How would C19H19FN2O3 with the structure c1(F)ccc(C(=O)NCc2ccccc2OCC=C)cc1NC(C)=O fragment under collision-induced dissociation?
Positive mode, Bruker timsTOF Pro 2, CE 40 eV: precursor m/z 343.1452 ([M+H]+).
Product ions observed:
**MAJOR [>30%]** 91.0551, 180.0465
**MODERATE [5-30%]** 107.0500, 110.0411, 119.0865, 132.0576, 147.0811
**MINOR [<5%]** 117.0705, 119.0501, 129.0701, 138.0358, 152.0513
